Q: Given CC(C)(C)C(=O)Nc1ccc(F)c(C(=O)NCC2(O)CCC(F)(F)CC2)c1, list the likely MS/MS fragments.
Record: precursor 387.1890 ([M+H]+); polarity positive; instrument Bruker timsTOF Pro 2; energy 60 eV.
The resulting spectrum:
[[83.030 6] C5H4F+,[91.055 16],[95.030 4] C6H4F+,[109.045 22] C7H6F+,[110.041 10],[111.025 5],[111.061 17] C7H8F+,[112.059 3],[138.035 21] C7H5FNO+,[139.019 15],[164.051 2] C9H7FNO+,[179.074 6] C10H10FNO+,[194.098 2] C11H13FNO+,[222.093 100] C12H13FNO2+]
Collision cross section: 200.1
